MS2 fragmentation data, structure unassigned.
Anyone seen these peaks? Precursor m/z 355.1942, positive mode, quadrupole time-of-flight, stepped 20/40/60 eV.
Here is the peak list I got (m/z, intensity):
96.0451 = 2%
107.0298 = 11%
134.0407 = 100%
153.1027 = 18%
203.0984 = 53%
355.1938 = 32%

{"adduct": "[M+H]+", "neutral_mass": "354.1856", "formula": "C20H23FN4O", "rdbe": "11", "groups": "tertiary amine, nitrile, benzene ring, pyridine, pyrrolidine, aryl fluoride", "smiles": "CN(C)Cc1cc(OC2CCN(Cc3cccc(C#N)c3F)C2)ccn1"}
